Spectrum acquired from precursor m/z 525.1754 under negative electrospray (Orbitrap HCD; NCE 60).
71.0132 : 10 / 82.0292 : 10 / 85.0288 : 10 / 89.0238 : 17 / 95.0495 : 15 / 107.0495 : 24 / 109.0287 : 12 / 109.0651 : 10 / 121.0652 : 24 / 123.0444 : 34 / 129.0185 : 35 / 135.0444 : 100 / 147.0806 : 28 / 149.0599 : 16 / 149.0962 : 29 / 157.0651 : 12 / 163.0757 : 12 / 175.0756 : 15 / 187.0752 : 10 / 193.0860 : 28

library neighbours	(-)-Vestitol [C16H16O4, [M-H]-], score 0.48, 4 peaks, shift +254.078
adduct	[M-H]-
neutral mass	526.1839
formula	C28H30O10
class	Steroids and steroid derivatives
np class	Terpenoids; Steroids
groups	lactone, ketone, alcohol, epoxide
smiles	CC12CC3OC(=O)C1COC14OC5(C2C1=O)C(O)(CCC1C4CC2OC24CC=CC(=O)C14C)C(=O)OC35C
name	Physalin F
reported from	Physalis minima, Physalis lagascae, Physalis angulata, Alkekengi officinarum
